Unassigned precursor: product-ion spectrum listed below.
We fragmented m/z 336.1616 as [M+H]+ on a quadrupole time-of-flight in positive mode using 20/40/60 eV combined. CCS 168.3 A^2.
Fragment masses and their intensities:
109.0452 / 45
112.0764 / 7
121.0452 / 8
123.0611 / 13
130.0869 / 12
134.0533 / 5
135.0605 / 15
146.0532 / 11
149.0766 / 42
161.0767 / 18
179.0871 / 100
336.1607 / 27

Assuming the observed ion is [M+H]+, M is 336.1616 - 1.0073 = 335.1543 Da.
10 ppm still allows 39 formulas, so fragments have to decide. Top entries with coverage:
C18H22FNO4 +3.1 ppm, 100%
C16H19F2N5O -4.3 ppm, 95%
C18H23ClFN3 -6.4 ppm, 93%
C11H19F2N7O3 +7.7 ppm, 93%
Best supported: C18H22FNO4, mass error +3.1 ppm, RDBE 8.
Given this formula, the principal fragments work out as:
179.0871 C11H12FO+, loss of C7H11NO3
161.0767 C11H10F+, loss of C7H13NO4
149.0766 C10H10F+, loss of C8H13NO4
135.0605 C9H8F+, loss of C9H15NO4
130.0869 C6H12NO2+, loss of C12H11FO2
123.0611 C8H8F+, loss of C10H15NO4
109.0452 C7H6F+, loss of C11H17NO4; fluorobenzyl
Fragment-to-structure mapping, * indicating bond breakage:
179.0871 *C1(c2cccc(F)c2)CCOCC1
130.0869 *N1CCCC(C(=O)O)C1
The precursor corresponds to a C18H22FNO4 species with structure O=C(N1CCCC(C(=O)O)C1)C1(c2cccc(F)c2)CCOCC1.
